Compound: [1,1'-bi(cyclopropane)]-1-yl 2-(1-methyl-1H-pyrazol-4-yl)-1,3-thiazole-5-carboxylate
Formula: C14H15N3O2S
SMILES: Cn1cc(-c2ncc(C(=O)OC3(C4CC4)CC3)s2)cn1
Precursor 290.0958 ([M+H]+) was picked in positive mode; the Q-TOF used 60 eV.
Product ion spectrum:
169.0074	0.375
167.9991	0.231
153.9966	0.287
141.9964	0.858
125.0173	0.715
124.0094	0.299
110.0065	0.397
98.0061	1.000
